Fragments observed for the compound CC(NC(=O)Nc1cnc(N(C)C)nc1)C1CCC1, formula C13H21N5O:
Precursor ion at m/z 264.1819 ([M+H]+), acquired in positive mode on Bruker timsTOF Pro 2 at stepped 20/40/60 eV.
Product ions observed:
Intense [>30%]: 165.0778 [C7H9N4O+] | Moderate [5-30%]: 96.0561 [C4H6N3+] 122.0353 [C5H4N3O+] 124.0747 [C7H10NO+] 150.0541 [C6H6N4O+] 163.0620 [C7H7N4O+] 264.1826 [C13H22N5O+] | Faint [<5%]: 121.0297
